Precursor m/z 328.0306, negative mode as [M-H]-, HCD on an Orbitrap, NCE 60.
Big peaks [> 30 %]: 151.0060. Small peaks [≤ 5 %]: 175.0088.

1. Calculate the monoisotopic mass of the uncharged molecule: 329.0390
2. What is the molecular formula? C16H12ClN3OS
3. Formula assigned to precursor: C16H11ClN3OS-
4. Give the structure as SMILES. Cc1nc(Nc2ccc(Cl)cc2)sc1C(=O)c1ccncc1
